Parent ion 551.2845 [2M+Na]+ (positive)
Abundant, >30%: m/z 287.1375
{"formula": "C14H20N2O3", "fragments": "287.1375 C14H20N2NaO3+", "instrument": "Bruker timsTOF Pro 2", "collision_energy": "20 eV", "ccs": "230.7"}
